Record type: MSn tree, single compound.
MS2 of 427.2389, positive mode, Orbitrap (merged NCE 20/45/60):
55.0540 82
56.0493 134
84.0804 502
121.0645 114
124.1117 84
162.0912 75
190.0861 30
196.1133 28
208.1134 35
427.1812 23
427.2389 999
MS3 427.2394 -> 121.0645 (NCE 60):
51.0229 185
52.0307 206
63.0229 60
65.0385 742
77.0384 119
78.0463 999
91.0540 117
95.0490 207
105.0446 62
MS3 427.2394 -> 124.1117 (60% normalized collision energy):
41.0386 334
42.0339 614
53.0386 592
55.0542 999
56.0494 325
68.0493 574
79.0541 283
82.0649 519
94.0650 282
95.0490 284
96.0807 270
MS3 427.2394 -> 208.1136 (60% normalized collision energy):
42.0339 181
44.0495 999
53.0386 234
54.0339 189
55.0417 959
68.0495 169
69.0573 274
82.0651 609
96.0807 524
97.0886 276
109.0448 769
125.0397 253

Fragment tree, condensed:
C25H32FN2O3+ -(C17H23FN2O2)-> C8H9O+
C25H32FN2O3+ -(C17H18FNO3)-> C8H14N+
C25H32FN2O3+ -(C13H17NO2)-> C12H15FNO+
{"adduct": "[M+H]+", "formula": "C25H31FN2O3", "smiles": "COc1cccc(CC(=O)N2CCC(N3CCC(Oc4ccccc4F)CC3)CC2)c1"}
